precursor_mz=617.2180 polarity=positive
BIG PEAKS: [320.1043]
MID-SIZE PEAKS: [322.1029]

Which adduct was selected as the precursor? [2M+Na]+. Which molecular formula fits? C13H19N3O3S. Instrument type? Bruker timsTOF Pro 2. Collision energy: 40 eV. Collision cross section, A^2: 243.7.
